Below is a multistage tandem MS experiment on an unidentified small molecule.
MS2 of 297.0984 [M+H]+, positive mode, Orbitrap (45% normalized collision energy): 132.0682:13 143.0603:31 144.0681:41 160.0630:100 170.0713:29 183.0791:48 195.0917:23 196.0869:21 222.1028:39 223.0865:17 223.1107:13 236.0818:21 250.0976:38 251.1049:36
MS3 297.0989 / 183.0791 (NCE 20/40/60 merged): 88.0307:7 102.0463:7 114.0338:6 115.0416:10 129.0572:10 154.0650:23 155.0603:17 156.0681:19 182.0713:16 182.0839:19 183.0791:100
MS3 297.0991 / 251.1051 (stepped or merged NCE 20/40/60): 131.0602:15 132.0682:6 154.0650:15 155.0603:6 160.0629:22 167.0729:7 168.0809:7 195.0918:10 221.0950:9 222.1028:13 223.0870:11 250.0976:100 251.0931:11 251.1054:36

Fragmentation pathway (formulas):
C15H13N4O3+, minus NO2 gives C15H13N3O+
Which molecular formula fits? C15H12N4O3. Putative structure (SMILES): Cc1cc([N+](=O)[O-])cnc1Oc1ccc(-n2cccn2)cc1. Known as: 3-methyl-5-nitro-2-[4-(1H-pyrazol-1-yl)phenoxy]pyridine.
